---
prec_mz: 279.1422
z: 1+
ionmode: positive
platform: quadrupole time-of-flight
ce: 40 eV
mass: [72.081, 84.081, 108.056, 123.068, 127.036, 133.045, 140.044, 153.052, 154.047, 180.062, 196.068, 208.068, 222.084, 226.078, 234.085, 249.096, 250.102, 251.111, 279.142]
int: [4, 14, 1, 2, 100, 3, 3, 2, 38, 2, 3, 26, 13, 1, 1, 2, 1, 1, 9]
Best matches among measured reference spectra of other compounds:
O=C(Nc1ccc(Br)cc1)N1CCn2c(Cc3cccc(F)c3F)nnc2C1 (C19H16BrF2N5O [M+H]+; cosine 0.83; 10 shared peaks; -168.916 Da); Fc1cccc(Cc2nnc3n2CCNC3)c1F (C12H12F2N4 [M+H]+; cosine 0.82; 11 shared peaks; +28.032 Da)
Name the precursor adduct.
[M+H]+
Deduce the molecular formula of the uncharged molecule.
C14H16F2N4
Can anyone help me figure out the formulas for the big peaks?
208.068 C10H8F2N3+; 127.036 C7H5F2+; 84.081 C5H10N+
Report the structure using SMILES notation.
CCN1CCn2c(Cc3c(F)cccc3F)nnc2C1
